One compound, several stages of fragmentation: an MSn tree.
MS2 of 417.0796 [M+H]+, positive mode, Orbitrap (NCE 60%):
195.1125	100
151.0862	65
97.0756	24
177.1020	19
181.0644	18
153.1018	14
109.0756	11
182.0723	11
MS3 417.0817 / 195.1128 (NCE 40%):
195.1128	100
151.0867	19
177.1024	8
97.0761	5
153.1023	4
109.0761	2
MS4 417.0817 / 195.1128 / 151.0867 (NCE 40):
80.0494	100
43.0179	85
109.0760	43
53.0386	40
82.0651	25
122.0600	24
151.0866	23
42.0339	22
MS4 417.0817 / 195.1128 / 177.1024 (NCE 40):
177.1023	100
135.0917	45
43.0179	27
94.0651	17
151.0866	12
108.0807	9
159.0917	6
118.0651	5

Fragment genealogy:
C20H22BrN2O3+, minus C10H7BrO gives C10H15N2O2+, minus C2H4O gives C8H11N2O+
C20H22BrN2O3+, minus C10H7BrO gives C10H15N2O2+, minus H2O gives C10H13N2O+
What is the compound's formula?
C20H21BrN2O3
Please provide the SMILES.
CC(=O)c1c(C)nn(CC(O)COc2ccc3cc(Br)ccc3c2)c1C
